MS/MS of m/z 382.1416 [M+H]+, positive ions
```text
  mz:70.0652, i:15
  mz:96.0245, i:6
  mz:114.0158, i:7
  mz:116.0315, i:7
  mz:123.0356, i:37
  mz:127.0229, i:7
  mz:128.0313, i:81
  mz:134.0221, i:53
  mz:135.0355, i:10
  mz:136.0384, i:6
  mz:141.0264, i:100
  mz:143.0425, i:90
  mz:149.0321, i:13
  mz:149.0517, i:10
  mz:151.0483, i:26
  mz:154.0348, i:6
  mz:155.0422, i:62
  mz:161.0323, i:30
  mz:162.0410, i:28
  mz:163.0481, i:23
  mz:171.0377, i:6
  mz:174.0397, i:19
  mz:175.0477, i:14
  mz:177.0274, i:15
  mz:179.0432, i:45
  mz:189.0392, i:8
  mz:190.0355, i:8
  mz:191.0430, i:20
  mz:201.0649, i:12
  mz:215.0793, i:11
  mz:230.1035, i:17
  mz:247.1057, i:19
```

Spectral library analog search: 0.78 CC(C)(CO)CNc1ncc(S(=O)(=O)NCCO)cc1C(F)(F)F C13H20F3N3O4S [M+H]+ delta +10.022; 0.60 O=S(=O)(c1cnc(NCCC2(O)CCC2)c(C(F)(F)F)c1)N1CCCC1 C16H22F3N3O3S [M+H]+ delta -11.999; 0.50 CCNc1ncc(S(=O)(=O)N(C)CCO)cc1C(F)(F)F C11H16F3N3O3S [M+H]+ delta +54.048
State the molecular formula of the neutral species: C15H22F3N3O3S
Composition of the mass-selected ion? C15H23F3N3O3S+
Assign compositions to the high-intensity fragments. 163.0481 C6H6F3N2+, 161.0323 C6H4F3N2+, 141.0264 C6H3F2N2+
Structure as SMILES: CC(C)(CO)CNc1ncc(S(=O)(=O)N2CCCC2)cc1C(F)(F)F
MS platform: Bruker timsTOF Pro 2
Which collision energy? 60 eV
Collision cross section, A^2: 187.8
